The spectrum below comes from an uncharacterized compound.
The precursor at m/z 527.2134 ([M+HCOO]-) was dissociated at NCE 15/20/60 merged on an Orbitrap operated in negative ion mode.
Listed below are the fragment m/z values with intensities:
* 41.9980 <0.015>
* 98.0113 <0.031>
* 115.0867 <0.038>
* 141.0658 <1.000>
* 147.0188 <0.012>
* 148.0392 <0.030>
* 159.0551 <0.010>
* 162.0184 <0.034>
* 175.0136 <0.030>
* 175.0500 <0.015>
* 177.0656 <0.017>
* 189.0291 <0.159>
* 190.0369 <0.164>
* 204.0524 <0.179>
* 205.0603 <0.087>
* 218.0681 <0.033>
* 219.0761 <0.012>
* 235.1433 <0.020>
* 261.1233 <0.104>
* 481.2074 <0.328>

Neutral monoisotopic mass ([M+HCOO]-): 527.2134 - 44.9982 = 482.2152 Da
119 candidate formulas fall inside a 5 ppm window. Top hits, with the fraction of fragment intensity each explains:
C18H27FN10O5 +0.4 ppm, 86%
C19H31N8O5P -0.6 ppm, 86%
C25H30N4O6 -2.8 ppm, 100%
Looks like C25H30N4O6 is the answer: fragments fit, -2.8 ppm, RDBE 13.
Observed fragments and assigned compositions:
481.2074 C25H29N4O6-, loss of formic acid from the adduct (CH2O2)
261.1233 C14H17N2O3-, loss of C12H14N2O5
205.0603 C10H9N2O3-, loss of C16H22N2O5
189.0291 C9H5N2O3-, loss of C17H26N2O5
141.0658 C6H9N2O2-, loss of C20H22N2O6
115.0867 C5H11N2O-, loss of C21H20N2O7
Candidate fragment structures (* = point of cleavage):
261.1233 *C(=O)NC(C(=O)NCCc1ccc(O)cc1)C(C)C
205.0603 *n1cnc2cc(OC)c(OC)cc2c1=O
141.0658 *NC(=O)C(NC(*)=O)C(C)C
115.0867 *NC(=O)C(N*)C(C)C
Structure: COc1cc2ncn(CC(=O)NC(C(=O)NCCc3ccc(O)cc3)C(C)C)c(=O)c2cc1OC (C25H30N4O6).
